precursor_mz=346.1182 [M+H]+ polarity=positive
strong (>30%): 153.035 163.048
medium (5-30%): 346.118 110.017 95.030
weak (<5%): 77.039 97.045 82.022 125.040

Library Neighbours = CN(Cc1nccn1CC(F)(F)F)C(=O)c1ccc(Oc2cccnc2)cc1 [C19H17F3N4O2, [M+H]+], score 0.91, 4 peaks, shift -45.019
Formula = C15H15F4N3O2
Fragments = 153.035 C8H6FO2+
Smiles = COc1ccc(C(=O)N(C)Cc2nccn2CC(F)(F)F)c(F)c1
Instrument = Bruker timsTOF Pro 2
Collision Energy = 20/40/60 eV combined
Ccs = 173.7
